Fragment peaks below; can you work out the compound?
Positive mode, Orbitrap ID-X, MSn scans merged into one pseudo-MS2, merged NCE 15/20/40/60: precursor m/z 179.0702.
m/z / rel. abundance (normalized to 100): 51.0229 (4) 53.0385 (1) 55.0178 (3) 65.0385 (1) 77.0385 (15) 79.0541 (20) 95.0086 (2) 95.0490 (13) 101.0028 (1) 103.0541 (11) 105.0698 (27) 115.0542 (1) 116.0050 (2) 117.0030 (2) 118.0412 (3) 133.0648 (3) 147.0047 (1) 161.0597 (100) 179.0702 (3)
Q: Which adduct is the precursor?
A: [M+H]+
Q: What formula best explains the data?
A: C10H10O3
Q: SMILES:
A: Cc1cc2c(c(C(=O)O)c1)OCC2
